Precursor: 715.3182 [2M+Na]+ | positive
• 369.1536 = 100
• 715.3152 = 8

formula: C17H22N4O4
rdbe: 9
instrument: Bruker timsTOF Pro 2
collision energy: 20 eV
ccs: 255.9
